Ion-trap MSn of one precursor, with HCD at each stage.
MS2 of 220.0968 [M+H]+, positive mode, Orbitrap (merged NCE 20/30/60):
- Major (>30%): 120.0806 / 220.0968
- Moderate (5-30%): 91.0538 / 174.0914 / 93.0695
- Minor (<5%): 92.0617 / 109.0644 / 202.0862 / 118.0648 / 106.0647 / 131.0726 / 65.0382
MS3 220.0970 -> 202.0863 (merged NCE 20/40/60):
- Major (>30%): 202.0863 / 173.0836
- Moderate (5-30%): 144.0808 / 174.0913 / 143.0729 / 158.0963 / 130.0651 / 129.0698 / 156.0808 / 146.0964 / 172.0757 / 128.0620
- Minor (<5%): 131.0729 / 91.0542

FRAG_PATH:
C12H14NO3+ -(H2O)-> C12H12NO2+
Question: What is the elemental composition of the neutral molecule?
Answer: C12H13NO3
Question: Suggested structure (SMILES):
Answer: Cc1cccc(N2CC(C(=O)O)CC2=O)c1
